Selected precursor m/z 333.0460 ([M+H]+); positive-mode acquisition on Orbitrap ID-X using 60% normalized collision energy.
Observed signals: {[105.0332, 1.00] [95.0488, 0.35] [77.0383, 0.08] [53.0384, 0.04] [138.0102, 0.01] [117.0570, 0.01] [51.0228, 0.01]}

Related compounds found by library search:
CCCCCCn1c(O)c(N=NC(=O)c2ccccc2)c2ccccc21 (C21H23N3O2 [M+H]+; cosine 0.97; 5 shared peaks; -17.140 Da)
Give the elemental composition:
C16H13ClN2O2S
Label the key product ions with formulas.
105.0332 C7H5O+; 77.0383 C6H5+
Tentative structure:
O=C(c1ccccc1)N1CC(O)N(c2ccc(Cl)cc2)C1=S
